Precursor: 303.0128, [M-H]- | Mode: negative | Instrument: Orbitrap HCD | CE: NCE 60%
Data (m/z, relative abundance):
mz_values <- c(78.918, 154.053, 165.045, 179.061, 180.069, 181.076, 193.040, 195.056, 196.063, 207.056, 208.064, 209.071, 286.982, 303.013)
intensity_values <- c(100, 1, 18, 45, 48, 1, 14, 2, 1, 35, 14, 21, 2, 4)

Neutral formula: C14H13BrN2O
Connectivity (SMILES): CC(C)(C)c1cc(C=C(C#N)C#N)cc(Br)c1O
